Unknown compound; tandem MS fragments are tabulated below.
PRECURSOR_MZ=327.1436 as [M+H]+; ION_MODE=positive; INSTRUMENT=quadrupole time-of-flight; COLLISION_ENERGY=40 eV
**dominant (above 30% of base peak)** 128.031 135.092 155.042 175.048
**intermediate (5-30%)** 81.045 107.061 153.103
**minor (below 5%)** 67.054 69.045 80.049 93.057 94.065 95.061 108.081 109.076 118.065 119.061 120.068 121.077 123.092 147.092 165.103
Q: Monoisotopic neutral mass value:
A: 326.1354
Q: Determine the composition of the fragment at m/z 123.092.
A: C7H11N2+
Q: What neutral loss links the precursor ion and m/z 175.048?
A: C8H12N2O
Q: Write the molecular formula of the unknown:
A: C15H17F3N4O
Q: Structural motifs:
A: pyridine; pyrazole; trifluoromethyl
Q: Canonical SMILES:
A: C(Nc1ncccc1C(F)(F)F)C1CCCOC1c1ccn[nH]1
